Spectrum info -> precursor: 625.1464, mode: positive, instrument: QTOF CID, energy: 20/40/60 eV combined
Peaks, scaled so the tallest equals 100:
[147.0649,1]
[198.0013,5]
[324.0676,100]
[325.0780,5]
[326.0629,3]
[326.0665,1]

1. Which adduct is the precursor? [2M+Na]+
2. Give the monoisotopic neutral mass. 301.0784
3. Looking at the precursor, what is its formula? C26H32F2N2NaO8S2+
4. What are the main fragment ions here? 324.0676 C13H16FNNaO4S+
5. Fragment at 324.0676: C13H16FNNaO4S+
6. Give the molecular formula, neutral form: C13H16FNO4S
7. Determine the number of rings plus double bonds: 6
8. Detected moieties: carboxylic acid, sulfonamide, benzene ring, aryl fluoride
9. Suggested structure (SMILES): O=C(O)C1(NS(=O)(=O)c2cccc(F)c2)CCCCC1
